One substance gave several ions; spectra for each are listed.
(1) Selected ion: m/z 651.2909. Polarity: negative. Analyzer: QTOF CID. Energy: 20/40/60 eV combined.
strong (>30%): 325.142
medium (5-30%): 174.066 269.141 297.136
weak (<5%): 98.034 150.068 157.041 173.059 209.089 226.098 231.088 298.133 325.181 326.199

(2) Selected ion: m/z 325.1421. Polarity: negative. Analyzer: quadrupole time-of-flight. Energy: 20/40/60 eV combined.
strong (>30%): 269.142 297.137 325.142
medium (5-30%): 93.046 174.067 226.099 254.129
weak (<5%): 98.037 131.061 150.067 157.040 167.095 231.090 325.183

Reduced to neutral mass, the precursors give 326.1491 from 651.2909 as [2M-H]-, 326.1494 from 325.1421 as [M-H]-.
1. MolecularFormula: C16H18N6O2
2. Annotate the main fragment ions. from the [M-H]- precursor, 226.099 C13H12N3O-, 174.067 C9H8N3O-, 150.067 C7H8N3O-
3. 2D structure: O=c1nc(C2CCCCN2Cc2cc(=O)n3ccccc3n2)[nH][nH]1
